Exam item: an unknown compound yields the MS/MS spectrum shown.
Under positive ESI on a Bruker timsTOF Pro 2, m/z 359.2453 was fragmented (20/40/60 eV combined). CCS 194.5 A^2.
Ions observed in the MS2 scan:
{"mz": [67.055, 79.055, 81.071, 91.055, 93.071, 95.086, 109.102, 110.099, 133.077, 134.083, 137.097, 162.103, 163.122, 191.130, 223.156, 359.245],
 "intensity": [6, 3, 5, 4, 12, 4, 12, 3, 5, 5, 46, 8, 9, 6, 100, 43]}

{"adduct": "[M+H]+", "neutral_mass": "358.2369", "precursor_ion": "C20H31N4O2+", "fragments": "223.156 C11H19N4O+, 137.097 C9H13O+, 109.102 C8H13+", "formula": "C20H30N4O2", "rdbe": "8", "groups": "amide; methoxy; pyrrolidine", "smiles": "O=C(C=C1CCC(C)CC1)N1CC(c2nc(COC)n[nH]2)C(C2CC2)C1"}
